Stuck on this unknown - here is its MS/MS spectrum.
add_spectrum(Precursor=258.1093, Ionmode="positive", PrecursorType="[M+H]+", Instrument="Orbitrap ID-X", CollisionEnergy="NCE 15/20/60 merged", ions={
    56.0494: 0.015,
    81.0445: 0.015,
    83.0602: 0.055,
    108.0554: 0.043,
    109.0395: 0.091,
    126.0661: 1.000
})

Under [M+H]+, neutral M equals 258.1093 - 1.0073 = 257.1020 Da.
Of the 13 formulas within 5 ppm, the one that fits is C10H15N3O5 (+3.3 ppm, RDBE 5).
Peak-by-peak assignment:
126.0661 C5H8N3O+, loss of an anhydropentose (C5H8O4)
109.0395 C5H5N2O+, loss of C5H11NO4
108.0554 C5H6N3+, loss of C5H10O5
83.0602 C4H7N2+, loss of C6H9NO5
Possible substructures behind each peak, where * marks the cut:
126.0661 *n1cc(C)c(N)nc1=O
109.0395 *c1nc(=O)n(*)cc1C
Top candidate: 5-Methylcytidine, C10H15N3O5, SMILES Cc1cn(C2OC(CO)C(O)C2O)c(=O)nc1N
Molecule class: Nucleosides, nucleotides, and analogues > Pyrimidine nucleosides
